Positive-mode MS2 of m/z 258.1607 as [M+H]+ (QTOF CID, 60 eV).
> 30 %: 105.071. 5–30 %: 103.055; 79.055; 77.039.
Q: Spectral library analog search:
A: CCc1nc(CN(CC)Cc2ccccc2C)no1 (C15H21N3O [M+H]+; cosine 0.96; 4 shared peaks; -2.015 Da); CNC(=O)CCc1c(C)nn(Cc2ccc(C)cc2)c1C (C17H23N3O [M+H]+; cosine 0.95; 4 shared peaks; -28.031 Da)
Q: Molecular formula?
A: C15H19N3O
Q: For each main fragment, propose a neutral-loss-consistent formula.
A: 105.071 C8H9+, 79.055 C6H7+, 77.039 C6H5+
Q: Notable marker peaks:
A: 77.039 = phenyl
Q: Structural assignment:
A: C(C(=O)NCCCn1ccnc1)c1ccc(C)cc1
